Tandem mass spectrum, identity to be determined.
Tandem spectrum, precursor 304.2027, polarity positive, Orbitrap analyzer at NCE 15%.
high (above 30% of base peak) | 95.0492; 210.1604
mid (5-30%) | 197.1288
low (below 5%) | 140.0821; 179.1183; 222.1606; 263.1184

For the [M+H]+ case the neutral comes to 304.2027 - 1.0073 = 303.1954 Da.
Note: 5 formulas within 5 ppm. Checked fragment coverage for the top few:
C10H25N9S +0.2 ppm, 4%
C14H26FN3O3 -1.3 ppm, 96%
C17H25N3O2 +2.5 ppm, 98%
C15H30NO3P -3.0 ppm, 33%
C16H30ClNO2 -3.6 ppm, 0%
Record: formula C17H25N3O2; mass accuracy +2.5 ppm; RDBE 7; chosen by fragment support.
Product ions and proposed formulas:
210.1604 C11H20N3O+, loss of C6H6O
95.0492 C6H7O+, loss of C11H19N3O
Substructures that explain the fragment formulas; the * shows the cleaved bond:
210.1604 *N(C)C(=O)c1cc(C)n(C(CC)CC)n1
95.0492 *Cc1ccc(C)o1
Annotation: CCC(CC)n1nc(C(=O)N(C)Cc2ccc(C)o2)cc1C, C17H25N3O2
